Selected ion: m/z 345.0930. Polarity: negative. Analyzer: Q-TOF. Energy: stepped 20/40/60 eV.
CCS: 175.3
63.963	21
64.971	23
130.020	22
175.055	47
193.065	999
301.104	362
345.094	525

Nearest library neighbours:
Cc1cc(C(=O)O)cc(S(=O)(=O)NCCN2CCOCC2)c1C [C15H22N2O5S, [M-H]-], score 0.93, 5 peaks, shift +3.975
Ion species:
[M-H]-
Which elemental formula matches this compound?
C14H19FN2O5S
What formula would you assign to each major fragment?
301.104 C13H18FN2O3S-; 193.065 C6H13N2O3S-; 175.055 C6H11N2O2S-
Which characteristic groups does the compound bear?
carboxylic acid; tertiary amine; sulfonamide; benzene ring; morpholine; aryl fluoride
Identify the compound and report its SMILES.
Cc1c(F)cc(C(=O)O)cc1S(=O)(=O)NCC1CN(C)CCO1
